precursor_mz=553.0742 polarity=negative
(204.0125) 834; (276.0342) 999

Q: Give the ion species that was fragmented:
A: [2M-H]-
Q: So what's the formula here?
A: C13H11NO4S
Q: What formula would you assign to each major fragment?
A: 276.0342 C13H10NO4S-, 204.0125 C10H6NO2S-
Q: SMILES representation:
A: O=C(O)CCN1c2cccc3cccc(c23)S1(=O)=O
Q: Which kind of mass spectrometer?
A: Bruker timsTOF Pro 2
Q: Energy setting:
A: 20 eV
Q: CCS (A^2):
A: 217.3
